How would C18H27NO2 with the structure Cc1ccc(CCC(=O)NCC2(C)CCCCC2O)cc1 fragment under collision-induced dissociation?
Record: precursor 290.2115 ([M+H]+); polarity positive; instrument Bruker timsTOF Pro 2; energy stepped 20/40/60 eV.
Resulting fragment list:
(105.070,100) = C8H9+
(109.101,24) = C8H13+
(119.086,52) = C9H11+
(126.128,17) = C8H16N+
(147.081,80) = C10H11O+
(164.108,24) = C10H14NO+
(176.108,13) = C11H14NO+
(272.201,72) = C18H26NO+
Ion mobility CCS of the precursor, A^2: 169.3
